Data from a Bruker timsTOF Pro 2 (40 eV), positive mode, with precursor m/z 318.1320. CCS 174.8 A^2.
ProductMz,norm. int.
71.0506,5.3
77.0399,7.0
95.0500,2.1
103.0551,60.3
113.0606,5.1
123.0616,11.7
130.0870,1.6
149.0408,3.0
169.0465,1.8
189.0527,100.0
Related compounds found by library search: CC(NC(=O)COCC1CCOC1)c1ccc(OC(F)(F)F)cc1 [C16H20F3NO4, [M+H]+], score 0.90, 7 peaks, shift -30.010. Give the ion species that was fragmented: [M+H]+. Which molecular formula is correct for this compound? C15H18F3NO3. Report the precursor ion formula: C15H19F3NO3+. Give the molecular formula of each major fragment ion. 189.0527 C9H8F3O+, 113.0606 C6H9O2+, 71.0506 C4H7O+. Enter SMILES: CC(NC(=O)CC1CCCO1)c1ccc(OC(F)(F)F)cc1. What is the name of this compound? 2-(oxolan-2-yl)-N-{1-[4-(trifluoromethoxy)phenyl]ethyl}acetamide.
